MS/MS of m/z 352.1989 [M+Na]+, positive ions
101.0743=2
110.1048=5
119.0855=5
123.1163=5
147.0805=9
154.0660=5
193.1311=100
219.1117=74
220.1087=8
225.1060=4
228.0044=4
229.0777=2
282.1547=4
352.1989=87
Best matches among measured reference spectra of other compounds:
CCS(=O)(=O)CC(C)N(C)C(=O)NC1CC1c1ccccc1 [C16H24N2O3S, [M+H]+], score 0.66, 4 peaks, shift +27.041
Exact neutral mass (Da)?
329.2103
Formula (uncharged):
C19H27N3O2
Peak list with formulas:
193.1311 C9H18N2NaO+, 119.0855 C9H11+
Rings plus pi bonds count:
8
SMILES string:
CC(NC(=O)NC1Cc2ccccc2C1)C(=O)N1CCCCC1C
Instrument:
Bruker timsTOF Pro 2
Energy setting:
40 eV
CCS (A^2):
182.3
